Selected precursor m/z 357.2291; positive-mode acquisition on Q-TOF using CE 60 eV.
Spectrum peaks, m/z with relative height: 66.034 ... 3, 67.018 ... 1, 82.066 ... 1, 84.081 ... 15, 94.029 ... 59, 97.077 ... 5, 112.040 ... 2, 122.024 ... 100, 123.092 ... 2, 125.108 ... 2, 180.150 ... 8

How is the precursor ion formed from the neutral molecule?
[M+H]+
Best-fit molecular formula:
C20H28N4O2
Substructure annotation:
amide; pyridine; piperidine; pyrazole
Write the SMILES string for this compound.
CCn1cc(C2CCN(C(=O)c3cccnc3OCC(C)C)CC2)cn1
What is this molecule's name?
3-[4-(1-ethyl-1H-pyrazol-4-yl)piperidine-1-carbonyl]-2-(2-methylpropoxy)pyridine
